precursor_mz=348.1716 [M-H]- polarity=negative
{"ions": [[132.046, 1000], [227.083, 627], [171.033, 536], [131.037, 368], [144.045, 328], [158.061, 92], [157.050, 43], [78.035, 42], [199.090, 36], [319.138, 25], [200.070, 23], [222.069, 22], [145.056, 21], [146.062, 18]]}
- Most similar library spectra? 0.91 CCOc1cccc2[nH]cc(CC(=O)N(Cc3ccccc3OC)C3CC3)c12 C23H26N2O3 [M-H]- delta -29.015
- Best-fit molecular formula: C21H23N3O2
- Structural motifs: amide; benzene ring; pyridine; indole
- Elucidated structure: CCOc1cccc2[nH]cc(CC(=O)N(Cc3cccnc3)C3CC3)c12
- MS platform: Bruker timsTOF Pro 2
- Collision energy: 40 eV
- Collision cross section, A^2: 181.4
